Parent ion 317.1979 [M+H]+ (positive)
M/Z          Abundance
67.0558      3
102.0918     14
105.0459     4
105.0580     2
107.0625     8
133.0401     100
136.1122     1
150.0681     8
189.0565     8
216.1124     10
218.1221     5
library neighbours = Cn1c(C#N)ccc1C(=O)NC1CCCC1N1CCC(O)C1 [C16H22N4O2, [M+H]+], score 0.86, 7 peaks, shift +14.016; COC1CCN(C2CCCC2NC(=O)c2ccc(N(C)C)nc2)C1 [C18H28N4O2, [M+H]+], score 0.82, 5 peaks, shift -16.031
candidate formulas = C12H27F3N4S (-0.7 ppm), C17H24N4O2 (+2.2 ppm), C15H29N2O3P (-3.0 ppm), C10H21FN10O (+7.1 ppm); 18 CHNOPSFCl formulas within 10 ppm
formula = C17H24N4O2
precursor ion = C17H25N4O2+
smiles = COC1CCN(C2CCCC2NC(=O)c2ccc(C#N)n2C)C1
instrument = Bruker timsTOF Pro 2
collision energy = 40 eV
ccs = 179.9
